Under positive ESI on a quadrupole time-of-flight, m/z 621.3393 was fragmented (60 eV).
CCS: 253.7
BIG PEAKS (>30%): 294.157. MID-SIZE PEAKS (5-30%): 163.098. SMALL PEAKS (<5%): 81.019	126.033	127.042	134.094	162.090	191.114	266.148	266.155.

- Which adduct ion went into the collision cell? [2M+Na]+
- Anyone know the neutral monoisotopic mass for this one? 299.1746
- formula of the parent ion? C32H42N10NaO2+
- Fragmentation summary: 81.019 C2HN4+
- Can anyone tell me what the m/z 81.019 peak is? C2HN4+
- What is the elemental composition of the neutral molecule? C16H21N5O
- Total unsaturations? 9
- Present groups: amide, benzene ring
- SMILES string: CN(C(=O)Cn1nnc(-c2ccccc2)n1)C1CCCCC1
- Which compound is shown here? N-cyclohexyl-N-methyl-2-(5-phenyl-2H-1,2,3,4-tetrazol-2-yl)acetamide
